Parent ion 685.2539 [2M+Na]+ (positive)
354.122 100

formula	C20H17N3O2
fragments	354.122 C20H17N3NaO2+
instrument	Bruker timsTOF Pro 2
collision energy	40 eV
ccs	253.0
